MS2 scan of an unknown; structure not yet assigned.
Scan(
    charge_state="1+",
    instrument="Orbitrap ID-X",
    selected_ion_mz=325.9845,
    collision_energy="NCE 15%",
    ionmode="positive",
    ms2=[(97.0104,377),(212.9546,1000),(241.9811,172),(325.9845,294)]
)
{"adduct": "[M+H]+", "neutral_mass": "324.9772", "precursor_ion": "C13H13BrNO2S+", "fragments": "241.9811 C9H9BrNO2+, 212.9546 C8H6BrO2+, 97.0104 C5H5S+", "formula": "C13H12BrNO2S", "rdbe": "8", "groups": "amide, methoxy, benzene ring, thiophene, aryl bromide", "smiles": "c1cc(OC)cc(C(=O)NCc2ccsc2)c1Br"}
